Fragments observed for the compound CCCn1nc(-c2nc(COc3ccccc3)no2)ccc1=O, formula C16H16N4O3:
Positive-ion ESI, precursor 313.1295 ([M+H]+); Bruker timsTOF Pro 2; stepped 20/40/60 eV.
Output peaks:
+++ [> 30 %]: [77.0386 [C6H5+] 107.0496 [C7H7O+] 123.0193 132.0451 165.0663 271.0832 [C13H11N4O3+] 313.1297 [C16H17N4O3+]]
++ [5–30 %]: [175.0509 [C9H7N2O2+]]
CCS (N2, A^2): 184.2
